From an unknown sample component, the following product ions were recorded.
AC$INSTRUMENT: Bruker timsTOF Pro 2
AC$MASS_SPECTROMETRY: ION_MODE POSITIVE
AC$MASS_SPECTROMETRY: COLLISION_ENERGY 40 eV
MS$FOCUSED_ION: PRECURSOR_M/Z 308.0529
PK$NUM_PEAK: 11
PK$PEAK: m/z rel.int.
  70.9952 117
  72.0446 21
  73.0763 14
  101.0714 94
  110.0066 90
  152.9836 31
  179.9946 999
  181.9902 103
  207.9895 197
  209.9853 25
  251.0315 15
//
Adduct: [M+H]+
Formula: C13H13N3O2S2
Name: 4-{2-[2-(thiophen-3-yl)-1,3-thiazol-4-yl]acetyl}piperazin-2-one
Smiles: O=C1CN(C(=O)Cc2csc(-c3ccsc3)n2)CCN1
